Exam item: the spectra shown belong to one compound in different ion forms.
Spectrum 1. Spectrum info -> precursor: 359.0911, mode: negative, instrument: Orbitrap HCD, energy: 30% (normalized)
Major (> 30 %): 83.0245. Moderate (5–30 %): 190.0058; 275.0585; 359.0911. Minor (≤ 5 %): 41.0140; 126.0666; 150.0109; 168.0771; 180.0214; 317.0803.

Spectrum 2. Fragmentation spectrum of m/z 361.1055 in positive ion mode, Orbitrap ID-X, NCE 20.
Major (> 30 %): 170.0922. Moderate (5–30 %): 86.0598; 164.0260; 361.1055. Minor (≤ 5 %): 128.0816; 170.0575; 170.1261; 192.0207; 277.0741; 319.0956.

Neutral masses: 360.0984 from 359.0911 as [M-H]-; 360.0982 from 361.1055 as [M+H]+.
{"formula": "C17H17ClN4O3", "fragments": "from the [M-H]- precursor, 317.0803 C15H14ClN4O2-; 275.0585 C14H12ClN2O2-; 190.0058 C10H5ClNO-; 126.0666 C5H8N3O-; 83.0245 C3H3N2O-", "smiles": "Cc1nc(C2CN(C(=O)Cc3c[nH]c4ccc(Cl)cc34)CCO2)no1"}
